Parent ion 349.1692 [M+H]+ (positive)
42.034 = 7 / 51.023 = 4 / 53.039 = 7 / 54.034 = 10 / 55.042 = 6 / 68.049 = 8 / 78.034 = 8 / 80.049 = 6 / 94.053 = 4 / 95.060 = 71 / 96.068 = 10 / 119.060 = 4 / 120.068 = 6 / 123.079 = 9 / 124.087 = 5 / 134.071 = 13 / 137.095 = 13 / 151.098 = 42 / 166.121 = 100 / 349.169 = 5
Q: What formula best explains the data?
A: C17H24N4O2S
Q: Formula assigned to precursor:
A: C17H25N4O2S+
Q: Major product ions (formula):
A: 166.121 C8H14N4+, 151.098 C7H11N4+, 137.095 C7H11N3+
Q: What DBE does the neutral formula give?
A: 8
Q: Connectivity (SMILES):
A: Cc1cc(C)c(S(=O)(=O)Nc2c(C)nc(N(C)C)nc2C)cc1C
Q: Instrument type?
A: Orbitrap ID-X, MSn scans merged into one pseudo-MS2
Q: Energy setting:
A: stepped or merged NCE 20/40/45/60
